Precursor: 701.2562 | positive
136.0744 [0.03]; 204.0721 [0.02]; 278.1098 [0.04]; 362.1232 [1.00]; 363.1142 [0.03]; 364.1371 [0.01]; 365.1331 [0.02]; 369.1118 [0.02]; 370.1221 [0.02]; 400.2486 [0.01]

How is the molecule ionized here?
[2M+Na]+
What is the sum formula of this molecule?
C17H17N5O3
Proposed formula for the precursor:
C34H34N10NaO6+
Annotate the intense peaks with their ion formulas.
362.1232 C17H17N5NaO3+
Suggested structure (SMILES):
COc1ccccc1C(NC(=O)Nc1cccnc1)c1noc(C)n1
Which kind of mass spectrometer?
Bruker timsTOF Pro 2
Energy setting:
40 eV
Collision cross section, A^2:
264.2
